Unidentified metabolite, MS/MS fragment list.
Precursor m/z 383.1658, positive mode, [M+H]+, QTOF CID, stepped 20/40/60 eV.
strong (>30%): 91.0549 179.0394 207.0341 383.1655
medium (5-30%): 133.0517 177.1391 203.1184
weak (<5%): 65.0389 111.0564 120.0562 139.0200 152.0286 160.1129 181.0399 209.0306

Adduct [M+H]+ -> M = 383.1658 - 1.0073 = 382.1585 Da
Of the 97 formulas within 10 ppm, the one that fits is C19H22N6OS (+2.5 ppm, RDBE 12).
Interpretation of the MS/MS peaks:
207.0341 C8H7N4OS+, loss of C11H16N2
203.1184 C12H15N2O+, loss of C7H8N4S
179.0394 C7H7N4S+, loss of C12H16N2O
177.1391 C11H17N2+, loss of C8H6N4OS
160.1129 C11H14N+, loss of C8H9N5OS
133.0517 C6H5N4+, loss of C13H18N2OS
91.0549 C7H7+, loss of C12H16N6OS; benzyl/tropylium
Fragment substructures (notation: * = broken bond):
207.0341 *C(=O)CSc1ncnc2c1cnn2C
203.1184 *C(=O)NC1CCN(Cc2ccccc2)C1
179.0394 *CSc1ncnc2c1cnn2C
177.1391 *NC1CCN(Cc2ccccc2)C1
Taken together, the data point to Cn1ncc2c(SCC(=O)NC3CCN(Cc4ccccc4)C3)ncnc21 (C19H22N6OS).
